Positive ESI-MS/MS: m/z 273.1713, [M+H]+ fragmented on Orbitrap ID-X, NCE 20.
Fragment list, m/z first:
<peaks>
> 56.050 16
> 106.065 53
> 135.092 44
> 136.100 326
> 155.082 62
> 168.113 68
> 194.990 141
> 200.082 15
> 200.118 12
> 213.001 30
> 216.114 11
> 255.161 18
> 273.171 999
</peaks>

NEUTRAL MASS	272.1637
CANDIDATE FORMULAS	C7H22ClFN8 (+0.1 ppm), C15H20N4O (+1.1 ppm), C15H28S2 (+2.9 ppm), C12H21FN4O2 (-3.1 ppm), C13H25N2O2P (-4.9 ppm)
FORMULA	C15H20N4O
FRAGMENTS	168.113 C8H14N3O+, 136.100 C8H12N2+, 106.065 C7H8N+
SMILES	CC(c1ccncc1)N(C)C(=O)c1ccn(C(C)C)n1
NAME	N-methyl-1-(propan-2-yl)-N-[1-(pyridin-4-yl)ethyl]-1H-pyrazole-3-carboxamide
